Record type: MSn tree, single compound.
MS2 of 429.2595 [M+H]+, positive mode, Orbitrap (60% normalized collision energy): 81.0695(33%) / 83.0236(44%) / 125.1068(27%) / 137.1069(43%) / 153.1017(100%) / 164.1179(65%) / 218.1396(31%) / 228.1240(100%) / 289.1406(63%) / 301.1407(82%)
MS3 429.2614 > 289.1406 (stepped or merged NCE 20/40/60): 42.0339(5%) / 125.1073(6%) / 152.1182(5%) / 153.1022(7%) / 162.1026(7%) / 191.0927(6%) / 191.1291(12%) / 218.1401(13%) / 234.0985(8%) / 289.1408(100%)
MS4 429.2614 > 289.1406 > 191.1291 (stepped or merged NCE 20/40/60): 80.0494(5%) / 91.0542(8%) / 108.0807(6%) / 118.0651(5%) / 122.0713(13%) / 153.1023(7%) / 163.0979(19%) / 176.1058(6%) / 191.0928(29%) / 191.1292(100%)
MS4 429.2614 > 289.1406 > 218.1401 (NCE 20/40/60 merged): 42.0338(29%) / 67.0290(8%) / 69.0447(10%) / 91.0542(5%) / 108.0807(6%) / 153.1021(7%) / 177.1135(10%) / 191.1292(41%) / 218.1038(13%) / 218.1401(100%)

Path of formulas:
C22H33N6O3+ -(C9H16O)-> C13H17N6O2+
formula: C22H32N6O3
smiles: CCc1cc(CC)n(-c2nc3c(c(=O)n(CC(=O)C(C)(C)C)c(=O)n3C)n2C(C)C)n1
